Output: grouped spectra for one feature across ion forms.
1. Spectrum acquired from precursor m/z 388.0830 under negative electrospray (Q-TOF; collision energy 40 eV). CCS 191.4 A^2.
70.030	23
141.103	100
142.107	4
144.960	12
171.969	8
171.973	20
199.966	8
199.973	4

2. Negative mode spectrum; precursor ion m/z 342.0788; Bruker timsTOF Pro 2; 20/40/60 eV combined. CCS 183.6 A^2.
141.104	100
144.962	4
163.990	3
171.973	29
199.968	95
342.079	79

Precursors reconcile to 343.0848 from 388.0830 as [M+HCOO]-; 343.0861 from 342.0788 as [M-H]-.
1. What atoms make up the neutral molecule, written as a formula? C15H19Cl2N3O2
2. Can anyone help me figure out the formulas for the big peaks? from the [M-H]- precursor, 199.968 C8H4Cl2NO-, 171.973 C7H4Cl2N-, 144.962 C6H3Cl2-, 141.104 C7H13N2O-
3. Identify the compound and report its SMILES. CC(C)N1CCN(C(=O)NCc2ccc(Cl)c(Cl)c2)CC1=O
4. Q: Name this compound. N-[(3,4-dichlorophenyl)methyl]-3-oxo-4-(propan-2-yl)piperazine-1-carboxamide
